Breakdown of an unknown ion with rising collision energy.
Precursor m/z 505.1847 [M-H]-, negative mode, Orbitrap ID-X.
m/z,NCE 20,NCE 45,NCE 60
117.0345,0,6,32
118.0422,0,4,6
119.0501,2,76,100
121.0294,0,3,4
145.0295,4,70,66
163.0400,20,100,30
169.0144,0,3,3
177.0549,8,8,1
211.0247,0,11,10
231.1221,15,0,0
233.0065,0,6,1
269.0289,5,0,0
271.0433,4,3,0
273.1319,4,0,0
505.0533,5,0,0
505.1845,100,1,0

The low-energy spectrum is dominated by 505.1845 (C29H29O8-), the high-energy spectrum by 119.0501 (C8H7O-).
Question: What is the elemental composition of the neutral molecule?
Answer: C29H30O8
Question: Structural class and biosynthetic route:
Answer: Shikimates and Phenylpropanoids / Lignans
Question: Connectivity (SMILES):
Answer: COc1cc(CC2COC(c3ccc(O)c(OC)c3)C2COC(=O)C=Cc2ccc(O)cc2)ccc1O
Question: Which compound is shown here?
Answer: Lariciresinol p-coumarate
Question: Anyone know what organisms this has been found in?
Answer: Larix gmelinii
